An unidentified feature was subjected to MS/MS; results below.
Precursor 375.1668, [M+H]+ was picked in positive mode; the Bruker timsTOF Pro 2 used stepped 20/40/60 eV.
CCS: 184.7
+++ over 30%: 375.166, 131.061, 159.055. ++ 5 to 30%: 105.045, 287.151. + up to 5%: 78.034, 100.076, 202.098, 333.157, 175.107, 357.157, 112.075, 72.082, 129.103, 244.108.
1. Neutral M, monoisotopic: 374.1590
2. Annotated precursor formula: C18H23N4O5+
3. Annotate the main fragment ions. 287.151 C15H19N4O2+, 202.098 C11H12N3O+, 159.055 C9H7N2O+, 131.061 C8H7N2+, 100.076 C5H10NO+, 78.034 C5H4N+
4. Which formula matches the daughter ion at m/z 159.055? C9H7N2O+
5. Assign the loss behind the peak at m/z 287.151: C3H4O3
6. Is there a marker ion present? 100.076 = methylene-morpholinium
7. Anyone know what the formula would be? C18H22N4O5
8. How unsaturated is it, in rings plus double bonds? 10
9. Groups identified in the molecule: carboxylic acid; amide; pyridine; morpholine; imidazole
10. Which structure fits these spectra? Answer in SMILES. CC(=O)N(CC(=O)O)CC1CN(C(=O)Cc2cn3ccccc3n2)CCO1
